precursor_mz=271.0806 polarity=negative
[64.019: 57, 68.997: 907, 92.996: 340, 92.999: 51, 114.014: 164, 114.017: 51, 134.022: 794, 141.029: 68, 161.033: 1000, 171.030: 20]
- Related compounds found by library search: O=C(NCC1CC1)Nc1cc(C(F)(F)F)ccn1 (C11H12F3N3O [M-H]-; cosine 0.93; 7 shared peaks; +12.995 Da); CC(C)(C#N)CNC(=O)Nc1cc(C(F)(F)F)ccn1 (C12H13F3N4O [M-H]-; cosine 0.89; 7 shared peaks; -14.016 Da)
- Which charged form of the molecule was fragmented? [M-H]-
- If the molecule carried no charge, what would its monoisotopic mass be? 272.0885
- Formula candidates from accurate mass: C11H11F3N4O (-2.3 ppm), C8H13ClN8O (-8.1 ppm), C9H16F3N2O2P (-8.4 ppm); 32 CHNOPSFCl formulas within 10 ppm
- Which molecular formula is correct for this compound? C11H11F3N4O
- Which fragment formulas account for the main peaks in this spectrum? 161.033 C6H4F3N2-; 68.997 CF3-; 64.019 C4H2N-
- SMILES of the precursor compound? N#CCCCNC(=O)Nc1cc(C(F)(F)F)ccn1
- Which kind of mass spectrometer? Bruker timsTOF Pro 2
- CE: 60 eV
- Collision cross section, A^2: 158.0
